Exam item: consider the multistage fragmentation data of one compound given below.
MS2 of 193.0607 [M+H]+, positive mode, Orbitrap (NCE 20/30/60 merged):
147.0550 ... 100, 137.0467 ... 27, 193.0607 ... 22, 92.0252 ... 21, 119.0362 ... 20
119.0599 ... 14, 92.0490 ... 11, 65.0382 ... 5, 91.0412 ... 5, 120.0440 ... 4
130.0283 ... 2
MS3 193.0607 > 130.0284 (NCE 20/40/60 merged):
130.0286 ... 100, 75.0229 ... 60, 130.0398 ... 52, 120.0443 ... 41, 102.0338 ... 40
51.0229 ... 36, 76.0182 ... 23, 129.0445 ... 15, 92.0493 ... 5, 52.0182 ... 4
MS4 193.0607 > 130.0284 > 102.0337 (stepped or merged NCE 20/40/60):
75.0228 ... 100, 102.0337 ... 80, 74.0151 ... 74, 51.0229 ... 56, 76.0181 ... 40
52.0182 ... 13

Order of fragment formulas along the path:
C9H9N2O3+ -(CH5NO2)-> C8H4NO+ -(CO)-> C7H4N+
Q: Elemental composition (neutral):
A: C9H8N2O3
Q: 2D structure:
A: O=C(O)Cn1[nH]c2ccccc2c1=O
